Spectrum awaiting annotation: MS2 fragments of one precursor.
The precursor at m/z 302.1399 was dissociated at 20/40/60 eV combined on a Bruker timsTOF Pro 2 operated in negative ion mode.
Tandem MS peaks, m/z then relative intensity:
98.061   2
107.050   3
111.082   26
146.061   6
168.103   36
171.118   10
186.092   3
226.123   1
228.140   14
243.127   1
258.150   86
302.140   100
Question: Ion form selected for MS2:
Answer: [M-H]-
Question: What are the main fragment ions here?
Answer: 258.150 C16H20NO2-; 168.103 C9H14NO2-; 111.082 C7H11O-
Question: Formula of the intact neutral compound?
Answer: C17H21NO4
Question: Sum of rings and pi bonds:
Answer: 8
Question: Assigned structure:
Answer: C=C(C)C1OCCC1C(=O)N(C)Cc1ccc(C(=O)O)cc1
